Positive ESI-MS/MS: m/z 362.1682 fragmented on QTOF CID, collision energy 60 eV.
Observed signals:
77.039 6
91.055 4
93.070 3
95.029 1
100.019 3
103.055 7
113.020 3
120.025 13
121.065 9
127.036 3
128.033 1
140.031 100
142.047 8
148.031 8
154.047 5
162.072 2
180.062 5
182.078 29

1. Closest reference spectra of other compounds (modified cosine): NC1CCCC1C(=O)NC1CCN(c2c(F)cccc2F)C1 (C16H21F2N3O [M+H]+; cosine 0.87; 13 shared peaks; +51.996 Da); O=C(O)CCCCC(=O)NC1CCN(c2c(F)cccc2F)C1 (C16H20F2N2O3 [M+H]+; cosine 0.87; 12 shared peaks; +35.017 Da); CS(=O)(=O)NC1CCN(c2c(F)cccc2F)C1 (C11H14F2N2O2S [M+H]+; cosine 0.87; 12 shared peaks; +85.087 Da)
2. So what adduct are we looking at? [M+H]+
3. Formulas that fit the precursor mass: C19H21F2N3O2 (+2.0 ppm), C15H30Cl2FNO3 (+6.2 ppm), C16H25F2N3O2S (-7.3 ppm), C13H26ClF2N3O4 (+8.1 ppm), C11H23N9O3S (-9.8 ppm); 66 CHNOPSFCl formulas within 10 ppm
4. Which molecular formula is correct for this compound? C19H21F2N3O2
5. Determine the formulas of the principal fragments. 182.078 C10H10F2N+; 180.062 C10H8F2N+; 154.047 C8H6F2N+; 142.047 C7H6F2N+; 140.031 C7H4F2N+; 121.065 C8H9O+; 120.025 C7H3FN+; 103.055 C8H7+
6. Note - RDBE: 10
7. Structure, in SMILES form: O=C(NCCc1cccc(O)c1)NC1CCN(c2c(F)cccc2F)C1
8. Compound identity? 3-[1-(2,6-difluorophenyl)pyrrolidin-3-yl]-1-[2-(3-hydroxyphenyl)ethyl]urea
